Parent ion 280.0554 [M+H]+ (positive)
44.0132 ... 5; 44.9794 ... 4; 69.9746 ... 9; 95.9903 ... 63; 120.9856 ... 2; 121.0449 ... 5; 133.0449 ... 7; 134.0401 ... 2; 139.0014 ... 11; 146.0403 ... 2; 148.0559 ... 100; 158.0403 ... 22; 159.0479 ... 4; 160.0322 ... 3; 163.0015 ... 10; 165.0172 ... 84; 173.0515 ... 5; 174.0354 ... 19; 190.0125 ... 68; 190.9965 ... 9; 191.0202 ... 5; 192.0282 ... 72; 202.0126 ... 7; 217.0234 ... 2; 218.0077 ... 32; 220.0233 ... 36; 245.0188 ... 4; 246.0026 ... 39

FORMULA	C12H10FN3O2S
PRECURSOR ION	C12H11FN3O2S+
FRAGMENTS	246.0026 C12H5FNO2S+, 220.0233 C11H7FNOS+, 218.0077 C11H5FNOS+, 202.0126 C11H5FNS+, 192.0282 C10H7FNS+, 191.0202 C10H6FNS+, 190.0125 C10H5FNS+, 95.9903 C4H2NS+
SMILES	NC(=O)c1cc(-c2ccc(F)cc2)sc1NC(N)=O
NAME	TPCA-1
INSTRUMENT	Orbitrap ID-X
COLLISION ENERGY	NCE 60%
